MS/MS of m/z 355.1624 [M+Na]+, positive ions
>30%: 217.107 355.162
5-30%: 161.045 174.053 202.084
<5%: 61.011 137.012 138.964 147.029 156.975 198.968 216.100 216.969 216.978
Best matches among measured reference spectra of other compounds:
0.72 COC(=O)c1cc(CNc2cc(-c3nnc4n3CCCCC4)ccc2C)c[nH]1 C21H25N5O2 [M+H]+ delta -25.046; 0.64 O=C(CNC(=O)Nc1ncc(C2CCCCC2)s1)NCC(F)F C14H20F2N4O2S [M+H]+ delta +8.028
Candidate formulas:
C18H24N2O4 (-1.3 ppm), C9H26FN6O4P (-1.6 ppm), C18H30ClFS (-2.7 ppm); 20 CHNOPSFCl formulas within 5 ppm
Predicted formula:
C18H24N2O4
Fragment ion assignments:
217.107 C11H16NNaO2+; 174.053 C8H9NNaO2+; 161.045 C7H8NNaO2+
Rings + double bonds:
8
Which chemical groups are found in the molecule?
amide, pyridine, furan
Structure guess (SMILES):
Cc1c(OCC(=O)NCc2ccco2)c(=O)ccn1CCC(C)C
Which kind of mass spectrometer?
Orbitrap ID-X, MSn scans merged into one pseudo-MS2
CE:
stepped or merged NCE 20/40/45/60
